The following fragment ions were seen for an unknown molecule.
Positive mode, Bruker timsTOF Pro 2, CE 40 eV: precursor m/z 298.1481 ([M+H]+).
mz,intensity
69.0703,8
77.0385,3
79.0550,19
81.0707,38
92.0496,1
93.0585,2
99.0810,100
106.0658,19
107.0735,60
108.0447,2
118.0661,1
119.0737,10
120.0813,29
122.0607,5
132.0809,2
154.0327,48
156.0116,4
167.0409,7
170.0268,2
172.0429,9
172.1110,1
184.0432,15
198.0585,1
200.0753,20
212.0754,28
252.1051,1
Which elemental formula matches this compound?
C15H23NO3S
Molecular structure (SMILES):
c1(N(C)CC2CCOCC2)ccc(S(=O)(=O)CC)cc1
